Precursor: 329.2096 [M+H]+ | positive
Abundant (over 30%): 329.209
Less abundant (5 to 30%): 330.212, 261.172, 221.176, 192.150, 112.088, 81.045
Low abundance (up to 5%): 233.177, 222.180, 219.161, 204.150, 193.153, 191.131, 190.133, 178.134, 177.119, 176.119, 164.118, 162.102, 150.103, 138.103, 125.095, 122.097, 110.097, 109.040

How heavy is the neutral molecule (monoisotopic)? 328.2012. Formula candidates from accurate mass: C17H24N6O (+3.5 ppm), C21H28O3 (-4.6 ppm), C9H28N8O3S (+5.5 ppm), C19H33ClS (+9.7 ppm); 23 CHNOPSFCl formulas within 10 ppm. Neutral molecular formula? C17H24N6O. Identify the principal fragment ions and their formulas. 261.172 C14H21N4O+; 233.177 C13H21N4+; 221.176 C12H21N4+; 204.150 C12H18N3+; 192.150 C11H18N3+; 150.103 C8H12N3+; 112.088 C5H10N3+; 81.045 C4H5N2+. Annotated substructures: amide; pyrrolidine; pyrazole. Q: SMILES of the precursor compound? CC(C)c1n[nH]c(C2CN(C(=O)Cn3cccn3)CC2C2CC2)n1. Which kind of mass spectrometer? Bruker timsTOF Pro 2. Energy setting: 20/40/60 eV combined.
